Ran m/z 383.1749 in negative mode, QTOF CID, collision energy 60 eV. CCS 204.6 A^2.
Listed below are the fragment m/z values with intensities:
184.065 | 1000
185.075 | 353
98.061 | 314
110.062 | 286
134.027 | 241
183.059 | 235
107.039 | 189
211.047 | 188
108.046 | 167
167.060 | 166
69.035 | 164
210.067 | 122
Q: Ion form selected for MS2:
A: [M-H]-
Q: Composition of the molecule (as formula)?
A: C20H24N4O4
Q: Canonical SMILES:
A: COc1ccccc1Nc1ncccc1C(=O)NCC1(C(N)=O)CCOCC1
Q: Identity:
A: N-[(4-carbamoyloxan-4-yl)methyl]-2-[(2-methoxyphenyl)amino]pyridine-3-carboxamide
